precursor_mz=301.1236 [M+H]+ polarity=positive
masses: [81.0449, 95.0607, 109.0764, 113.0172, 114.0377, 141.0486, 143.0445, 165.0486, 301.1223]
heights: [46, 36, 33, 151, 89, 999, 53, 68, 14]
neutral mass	300.1157
formula	C14H16N6S
groups	thioether, benzene ring, pyrazole
smiles	Cc1ccc(-n2nnnc2SCCCc2cn[nH]c2)cc1
name	1-(4-methylphenyl)-5-{[3-(1H-pyrazol-4-yl)propyl]sulfanyl}-1H-1,2,3,4-tetrazole
instrument	Bruker timsTOF Pro 2
collision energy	20 eV
ccs	175.3
